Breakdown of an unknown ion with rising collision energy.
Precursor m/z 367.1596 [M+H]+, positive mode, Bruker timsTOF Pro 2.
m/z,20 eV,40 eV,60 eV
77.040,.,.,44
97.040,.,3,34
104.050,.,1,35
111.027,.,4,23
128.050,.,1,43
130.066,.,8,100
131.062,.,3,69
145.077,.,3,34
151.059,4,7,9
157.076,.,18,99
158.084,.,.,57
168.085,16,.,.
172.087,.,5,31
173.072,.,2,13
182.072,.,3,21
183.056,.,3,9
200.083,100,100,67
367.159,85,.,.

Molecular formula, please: C20H22N4OS. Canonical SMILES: CCC1c2ccsc2CCN1C(=O)Nc1cn(-c2ccccc2)nc1C.
